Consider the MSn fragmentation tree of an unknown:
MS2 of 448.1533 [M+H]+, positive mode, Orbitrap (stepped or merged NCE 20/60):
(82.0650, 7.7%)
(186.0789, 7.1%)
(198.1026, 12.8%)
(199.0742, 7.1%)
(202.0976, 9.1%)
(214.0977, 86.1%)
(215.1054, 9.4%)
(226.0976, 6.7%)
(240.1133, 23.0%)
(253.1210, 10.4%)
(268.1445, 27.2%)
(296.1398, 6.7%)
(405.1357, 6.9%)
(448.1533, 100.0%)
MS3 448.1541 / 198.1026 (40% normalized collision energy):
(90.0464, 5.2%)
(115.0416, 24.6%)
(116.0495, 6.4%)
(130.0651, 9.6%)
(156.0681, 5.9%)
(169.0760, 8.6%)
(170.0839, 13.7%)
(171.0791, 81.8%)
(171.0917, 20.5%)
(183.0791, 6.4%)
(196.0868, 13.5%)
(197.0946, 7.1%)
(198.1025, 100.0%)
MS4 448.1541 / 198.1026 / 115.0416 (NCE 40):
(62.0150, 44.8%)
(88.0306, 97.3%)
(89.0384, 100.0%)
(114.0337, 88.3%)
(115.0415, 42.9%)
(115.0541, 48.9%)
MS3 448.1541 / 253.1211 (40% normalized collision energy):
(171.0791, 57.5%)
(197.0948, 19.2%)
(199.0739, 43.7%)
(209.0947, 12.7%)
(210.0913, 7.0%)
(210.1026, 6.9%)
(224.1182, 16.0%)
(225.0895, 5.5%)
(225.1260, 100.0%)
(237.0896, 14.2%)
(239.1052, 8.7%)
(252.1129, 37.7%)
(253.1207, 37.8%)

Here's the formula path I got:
C24H23ClN5O2+, minus C12H11ClN2O2 gives C12H12N3+
1. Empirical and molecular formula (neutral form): C24H22ClN5O2
2. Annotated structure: COc1ccc(-c2cc(N3CCC(C(=O)Nc4cc(Cl)ccc4C#N)CC3)ncn2)cc1
